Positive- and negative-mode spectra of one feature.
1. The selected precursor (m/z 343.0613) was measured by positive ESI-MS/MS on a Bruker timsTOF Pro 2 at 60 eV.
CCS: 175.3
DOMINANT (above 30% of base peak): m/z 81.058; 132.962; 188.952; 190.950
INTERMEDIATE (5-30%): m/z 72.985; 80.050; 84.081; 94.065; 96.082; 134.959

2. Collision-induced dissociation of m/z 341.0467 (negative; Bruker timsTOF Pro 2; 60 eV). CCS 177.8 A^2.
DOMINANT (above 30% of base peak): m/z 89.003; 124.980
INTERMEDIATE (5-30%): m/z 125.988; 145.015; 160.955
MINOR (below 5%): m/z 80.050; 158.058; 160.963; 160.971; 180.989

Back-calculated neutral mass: 342.0540 from 343.0613 as [M+H]+; 342.0540 from 341.0467 as [M-H]-.
Provide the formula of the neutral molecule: C15H16Cl2N2O3. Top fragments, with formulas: from the [M+H]+ precursor, 188.952 C7H3Cl2O2+, 132.962 C5H3Cl2+, 96.082 C6H10N+, 84.081 C5H10N+, 81.058 C5H7N+. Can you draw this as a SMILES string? Cc1noc(C)c1C(C)CNC(=O)c1c(O)cc(Cl)cc1Cl.
